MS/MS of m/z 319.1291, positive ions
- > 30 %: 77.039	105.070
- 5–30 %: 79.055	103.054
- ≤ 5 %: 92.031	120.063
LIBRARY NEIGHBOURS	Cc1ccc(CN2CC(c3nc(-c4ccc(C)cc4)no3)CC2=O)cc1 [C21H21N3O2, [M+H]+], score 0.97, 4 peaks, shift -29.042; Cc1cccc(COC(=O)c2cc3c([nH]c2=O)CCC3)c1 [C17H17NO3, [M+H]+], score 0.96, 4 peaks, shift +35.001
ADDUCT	[M+H]+
NEUTRAL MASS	318.1214
CANDIDATE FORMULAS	C14H20F2N2O2S (+1.5 ppm), C12H24ClFO6 (-8.6 ppm), C15H19N4O2P (-8.6 ppm), C9H18F4N6S (-9.9 ppm); 58 CHNOPSFCl formulas within 10 ppm
FORMULA	C14H20F2N2O2S
FRAGMENTS	105.070 C8H9+, 79.055 C6H7+, 77.039 C6H5+
SMILES	Cc1ccccc1CS(=O)(=O)N1CCN(CC(F)F)CC1
INSTRUMENT	Bruker timsTOF Pro 2
COLLISION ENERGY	60 eV
CCS	168.4
